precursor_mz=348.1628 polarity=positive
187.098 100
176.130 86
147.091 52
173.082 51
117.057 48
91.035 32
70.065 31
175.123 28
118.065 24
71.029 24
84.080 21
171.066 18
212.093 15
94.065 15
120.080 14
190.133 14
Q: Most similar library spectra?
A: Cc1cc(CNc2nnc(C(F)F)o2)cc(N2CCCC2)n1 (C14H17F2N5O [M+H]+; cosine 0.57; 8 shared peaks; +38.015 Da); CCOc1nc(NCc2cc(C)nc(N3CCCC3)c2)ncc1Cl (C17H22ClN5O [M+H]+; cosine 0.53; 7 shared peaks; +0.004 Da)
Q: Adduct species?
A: [M+H]+
Q: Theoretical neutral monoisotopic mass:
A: 347.1558
Q: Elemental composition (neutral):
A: C17H19F2N5O
Q: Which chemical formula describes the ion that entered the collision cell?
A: C17H20F2N5O+
Q: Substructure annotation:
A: amide, pyridine, piperazine, pyrazole
Q: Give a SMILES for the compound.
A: C1CN(c2cc(-c3cccnc3)[nH]n2)CCN1C(=O)C(F)(F)CC=C
Q: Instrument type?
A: Orbitrap ID-X
Q: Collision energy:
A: NCE 60
